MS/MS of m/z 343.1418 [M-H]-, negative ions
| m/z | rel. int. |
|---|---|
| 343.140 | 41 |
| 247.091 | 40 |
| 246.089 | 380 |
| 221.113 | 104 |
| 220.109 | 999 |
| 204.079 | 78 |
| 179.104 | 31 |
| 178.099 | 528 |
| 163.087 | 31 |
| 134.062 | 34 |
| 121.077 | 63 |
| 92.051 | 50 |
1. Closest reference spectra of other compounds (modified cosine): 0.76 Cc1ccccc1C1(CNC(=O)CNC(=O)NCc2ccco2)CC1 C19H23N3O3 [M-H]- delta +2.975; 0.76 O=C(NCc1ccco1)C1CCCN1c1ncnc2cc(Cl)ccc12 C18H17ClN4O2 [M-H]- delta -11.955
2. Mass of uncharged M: 344.1485
3. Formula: C17H20N4O4
4. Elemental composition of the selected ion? C17H19N4O4-
5. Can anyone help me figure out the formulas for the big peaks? 246.089 C12H12N3O3-; 220.109 C11H14N3O2-; 204.079 C10H10N3O2-; 178.099 C9H12N3O-; 163.087 C9H11N2O-; 134.062 C8H8NO-; 121.077 C7H9N2-; 92.051 C6H6N-
6. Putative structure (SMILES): CC(=O)Nc1cccc(CNC(=O)CNC(=O)NCc2ccco2)c1
7. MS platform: Bruker timsTOF Pro 2
8. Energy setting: 20/40/60 eV combined
9. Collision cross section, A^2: 176.7
